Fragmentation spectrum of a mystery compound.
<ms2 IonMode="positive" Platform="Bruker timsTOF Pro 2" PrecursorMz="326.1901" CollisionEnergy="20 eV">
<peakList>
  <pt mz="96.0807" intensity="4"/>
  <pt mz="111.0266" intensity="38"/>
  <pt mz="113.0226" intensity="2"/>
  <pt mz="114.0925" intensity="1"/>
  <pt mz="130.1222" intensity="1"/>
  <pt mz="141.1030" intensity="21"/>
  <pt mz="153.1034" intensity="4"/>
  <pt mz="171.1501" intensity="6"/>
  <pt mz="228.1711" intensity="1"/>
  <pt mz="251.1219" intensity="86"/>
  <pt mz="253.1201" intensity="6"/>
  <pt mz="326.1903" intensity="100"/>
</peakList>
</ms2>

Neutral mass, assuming [M+H]+: 326.1901 - 1.0073 = 325.1828 Da.
26 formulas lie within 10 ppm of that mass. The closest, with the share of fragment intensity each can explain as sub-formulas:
C16H27N3O2S +1.3 ppm, 96%
C13H25F2N3O4 +4.6 ppm, 93%
C9H24FN9OS +6.1 ppm, 95%
C16H24FN3O3 +8.2 ppm, 74%
C12H23N9S +9.6 ppm, 79%
Top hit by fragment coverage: C16H27N3O2S [+1.3 ppm, RDBE 5]
Key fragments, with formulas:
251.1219 C13H19N2OS+, loss of C3H9NO
171.1501 C9H19N2O+, loss of C7H9NOS
153.1034 C8H13N2O+, loss of C8H15NOS
141.1030 C7H13N2O+, loss of C9H15NOS
111.0266 C6H7S+, loss of C10H21N3O2
96.0807 C6H10N+, loss of C10H18N2O2S
Cleaved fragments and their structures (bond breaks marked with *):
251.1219 *C1CCN(CC(=O)NCc2ccc(C)s2)C1C
171.1501 *CN1CCC(N(C)CCO)C1C
111.0266 *Cc1ccc(C)s1
96.0807 *CN1CCC(*)C1C
Identified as Cc1ccc(CNC(=O)CN2CCC(N(C)CCO)C2C)s1 (molecular formula C16H27N3O2S).
